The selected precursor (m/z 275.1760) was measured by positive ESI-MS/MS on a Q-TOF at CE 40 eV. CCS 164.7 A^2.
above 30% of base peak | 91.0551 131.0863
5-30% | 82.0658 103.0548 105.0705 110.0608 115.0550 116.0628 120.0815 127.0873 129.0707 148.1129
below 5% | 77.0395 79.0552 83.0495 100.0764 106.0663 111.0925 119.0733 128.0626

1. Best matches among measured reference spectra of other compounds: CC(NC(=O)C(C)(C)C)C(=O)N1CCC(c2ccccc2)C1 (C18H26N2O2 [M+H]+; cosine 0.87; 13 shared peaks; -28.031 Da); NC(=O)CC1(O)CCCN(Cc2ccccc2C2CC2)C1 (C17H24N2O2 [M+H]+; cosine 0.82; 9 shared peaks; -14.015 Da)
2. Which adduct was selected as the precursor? [M+H]+
3. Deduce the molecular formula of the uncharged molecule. C16H22N2O2
4. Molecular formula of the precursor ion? C16H23N2O2+
5. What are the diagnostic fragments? 91.0551 = benzyl/tropylium
6. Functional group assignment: amide; alcohol; nitrile; benzene ring
7. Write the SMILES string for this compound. C(CCO)(CNC(=O)CC(C)(C)C#N)c1ccccc1
8. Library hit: 3-cyano-N-(4-hydroxy-2-phenylbutyl)-3,3-dimethylpropanamide
